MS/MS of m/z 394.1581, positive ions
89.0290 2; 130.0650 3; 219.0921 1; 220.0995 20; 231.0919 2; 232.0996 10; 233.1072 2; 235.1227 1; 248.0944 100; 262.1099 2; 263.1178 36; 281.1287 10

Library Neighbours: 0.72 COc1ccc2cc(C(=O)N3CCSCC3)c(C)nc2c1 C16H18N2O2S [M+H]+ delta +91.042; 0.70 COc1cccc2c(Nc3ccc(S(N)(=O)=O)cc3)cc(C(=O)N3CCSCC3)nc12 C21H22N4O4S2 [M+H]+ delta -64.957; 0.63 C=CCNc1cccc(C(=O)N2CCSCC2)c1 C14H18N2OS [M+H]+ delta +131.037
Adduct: [M+H]+
Neutral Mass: 393.1511
Formula: C22H23N3O2S
Fragments: 263.1178 C17H15N2O+, 248.0944 C16H12N2O+, 232.0996 C16H12N2+, 220.0995 C15H12N2+
Smiles: COc1cccc(Nc2cc(C(=O)N3CCSCC3)nc3ccc(C)cc23)c1
Name: N-(3-METHOXYPHENYL)-6-METHYL-2-(THIOMORPHOLINE-4-CARBONYL)QUINOLIN-4-AMINE
Instrument: Orbitrap ID-X
Collision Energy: NCE 60
